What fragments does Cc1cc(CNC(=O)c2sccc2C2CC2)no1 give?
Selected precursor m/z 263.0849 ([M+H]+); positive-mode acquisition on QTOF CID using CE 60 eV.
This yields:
77.0393;1.00
78.0467;0.05
79.0549;0.94
90.0471;0.03
97.0115;0.32 = C5H5S+
121.0119;0.09 = C7H5S+
122.0210;0.06
123.0271;0.81 = C7H7S+
Collision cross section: 156.7
